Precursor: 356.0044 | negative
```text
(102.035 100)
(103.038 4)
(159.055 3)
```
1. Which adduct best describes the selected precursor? [M-H]-
2. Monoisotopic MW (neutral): 357.0113
3. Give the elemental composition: C16H12BrN3O2
4. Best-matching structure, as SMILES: Cn1nc(C(=O)Nc2ccc(Br)cc2)c2ccccc2c1=O
5. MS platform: Bruker timsTOF Pro 2
6. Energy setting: 40 eV
7. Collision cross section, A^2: 178.3
